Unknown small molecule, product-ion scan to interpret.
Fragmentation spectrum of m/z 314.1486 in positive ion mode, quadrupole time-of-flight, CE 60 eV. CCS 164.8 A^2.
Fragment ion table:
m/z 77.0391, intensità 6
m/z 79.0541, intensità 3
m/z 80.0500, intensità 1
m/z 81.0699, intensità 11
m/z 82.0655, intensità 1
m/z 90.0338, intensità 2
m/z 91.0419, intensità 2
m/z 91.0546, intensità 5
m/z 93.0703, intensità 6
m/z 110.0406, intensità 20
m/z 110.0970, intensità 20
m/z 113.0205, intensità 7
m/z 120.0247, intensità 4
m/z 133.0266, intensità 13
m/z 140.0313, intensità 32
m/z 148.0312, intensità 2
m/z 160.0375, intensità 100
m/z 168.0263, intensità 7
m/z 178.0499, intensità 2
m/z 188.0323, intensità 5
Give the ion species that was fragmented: [M+H]+
Which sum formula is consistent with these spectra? C15H18F3N3O
Give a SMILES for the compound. NC12CCCC1CN(C(=O)Cc1cccc(C(F)(F)F)n1)C2
